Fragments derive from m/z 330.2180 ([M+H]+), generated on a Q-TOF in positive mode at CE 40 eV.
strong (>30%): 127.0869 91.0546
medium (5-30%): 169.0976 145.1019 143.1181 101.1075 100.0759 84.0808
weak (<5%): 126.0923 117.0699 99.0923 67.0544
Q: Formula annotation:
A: C19H27N3O2
Q: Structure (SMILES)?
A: C=CCCC(NC(=O)N1CCCN(C(C)=O)CC1)c1ccccc1
